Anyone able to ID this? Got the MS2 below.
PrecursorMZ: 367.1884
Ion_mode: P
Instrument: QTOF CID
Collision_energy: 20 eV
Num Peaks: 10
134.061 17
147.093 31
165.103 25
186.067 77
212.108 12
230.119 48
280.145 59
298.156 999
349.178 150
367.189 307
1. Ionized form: [M+H]+
2. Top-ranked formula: C19H22N6O2
3. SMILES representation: O=C(NC1CC(Cn2cccn2)CC1O)c1ccccc1Cn1cncn1
